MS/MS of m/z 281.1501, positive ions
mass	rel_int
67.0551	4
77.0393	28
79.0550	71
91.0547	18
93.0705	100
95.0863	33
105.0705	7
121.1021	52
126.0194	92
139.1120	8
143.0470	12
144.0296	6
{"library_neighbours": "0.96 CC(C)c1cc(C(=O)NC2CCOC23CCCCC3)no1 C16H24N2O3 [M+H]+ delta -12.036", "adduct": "[M+H]+", "formula": "C14H20N2O4", "fragments": "126.0194 C5H4NO3+; 121.1021 C9H13+; 95.0863 C7H11+; 93.0705 C7H9+; 79.0550 C6H7+", "smiles": "c1c(C(=O)NC2CCOC23CCCCC3)noc1CO", "instrument": "Bruker timsTOF Pro 2", "collision_energy": "40 eV", "ccs": "164.8"}
